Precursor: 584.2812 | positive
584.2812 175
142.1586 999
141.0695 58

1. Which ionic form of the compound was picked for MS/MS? [M+H]+
2. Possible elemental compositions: C33H39F2NO6 (-1.1 ppm), C33H43Cl2N3O2 (+1.2 ppm), C24H41F4N7OS2 (-1.9 ppm), C27H50ClNO6S2 (-4.9 ppm); 194 CHNOPSFCl formulas within 5 ppm
3. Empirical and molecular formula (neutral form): C33H43Cl2N3O2
4. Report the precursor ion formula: C33H44Cl2N3O2+
5. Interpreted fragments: 142.1586 C9H20N+; 141.0695 C11H9+
6. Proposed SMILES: CC(C)CN(CC(=O)N1CCN(CC(OCc2ccc3ccccc3c2)c2ccc(Cl)cc2Cl)CC1)CC(C)C
7. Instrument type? Orbitrap ID-X
8. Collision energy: 20% (normalized)
